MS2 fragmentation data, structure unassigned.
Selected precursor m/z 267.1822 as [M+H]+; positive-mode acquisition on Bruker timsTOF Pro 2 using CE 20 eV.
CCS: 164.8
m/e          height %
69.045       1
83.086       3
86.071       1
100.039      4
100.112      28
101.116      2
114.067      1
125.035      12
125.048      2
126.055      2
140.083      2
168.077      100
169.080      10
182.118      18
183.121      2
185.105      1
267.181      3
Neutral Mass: 266.1743
Precursor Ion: C13H23N4O2+
Formula: C13H22N4O2
Rdbe: 5
Smiles: CC(C)C1(NC(=O)CCc2nc(N(C)C)no2)CC1
